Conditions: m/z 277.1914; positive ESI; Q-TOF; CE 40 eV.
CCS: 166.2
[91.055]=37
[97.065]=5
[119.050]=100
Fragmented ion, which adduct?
[M+H]+
Formula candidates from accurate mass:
C9H24N8S (-1.2 ppm), C16H24N2O2 (+1.3 ppm), C11H25ClN6 (+4.3 ppm), C15H29ClO2 (-5.4 ppm); 7 CHNOPSFCl formulas within 10 ppm
Assigned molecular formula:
C16H24N2O2
Major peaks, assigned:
119.050 C8H7O+; 97.065 C6H9O+; 91.055 C7H7+
Neutral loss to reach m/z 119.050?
C8H18N2O
Any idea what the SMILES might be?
Cc1ccccc1C(=O)NCC1(N(C)C)CCOCC1
Best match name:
N-{[4-(dimethylamino)oxan-4-yl]methyl}-2-methylbenzamide
